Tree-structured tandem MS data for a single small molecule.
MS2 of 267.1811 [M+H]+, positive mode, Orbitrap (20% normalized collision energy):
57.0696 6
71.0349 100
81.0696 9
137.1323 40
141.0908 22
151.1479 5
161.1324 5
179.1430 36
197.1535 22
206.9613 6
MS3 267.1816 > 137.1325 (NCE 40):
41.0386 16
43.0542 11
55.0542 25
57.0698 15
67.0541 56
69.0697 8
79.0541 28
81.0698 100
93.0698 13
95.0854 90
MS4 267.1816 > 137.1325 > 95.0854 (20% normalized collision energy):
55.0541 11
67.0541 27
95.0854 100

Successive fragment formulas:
C13H23N4O2+ -(C3H6N4O2)-> C10H17+ -(C3H6)-> C7H11+
State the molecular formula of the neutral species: C13H22N4O2. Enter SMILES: CC(C)(C)C1CCC(CC(=O)O)(n2cnnn2)CC1.
